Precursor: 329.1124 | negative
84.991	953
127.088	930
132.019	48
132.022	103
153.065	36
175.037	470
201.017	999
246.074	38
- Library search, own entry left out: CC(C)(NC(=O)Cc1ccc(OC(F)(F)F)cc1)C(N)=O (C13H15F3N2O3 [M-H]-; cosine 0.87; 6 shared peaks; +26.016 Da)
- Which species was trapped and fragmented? [M-H]-
- Neutral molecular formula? C15H17F3N2O3
- Main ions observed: 201.017 C9H4F3O2-; 175.037 C8H6F3O-; 132.022 C8H4O2-; 132.019 C6H3F3-; 127.088 C6H11N2O-; 84.991 CF3O-
- Enter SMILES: CN(CC(=O)NC1CC1)C(=O)Cc1ccc(OC(F)(F)F)cc1
- Instrument: Bruker timsTOF Pro 2
- Which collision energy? stepped 20/40/60 eV
- Collision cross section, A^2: 176.2
